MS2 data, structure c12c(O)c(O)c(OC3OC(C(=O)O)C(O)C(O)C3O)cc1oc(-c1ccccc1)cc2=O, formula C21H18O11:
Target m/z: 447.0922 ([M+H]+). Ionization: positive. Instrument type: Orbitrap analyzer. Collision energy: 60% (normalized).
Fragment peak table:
ProductMz,Abund [%],label
103.0540,4,
123.0075,11,C6H3O3+
141.0182,3,C6H5O4+
169.0131,5,
225.0547,3,C14H9O3+
253.0493,7,C15H9O4+
271.0599,100,C15H11O5+
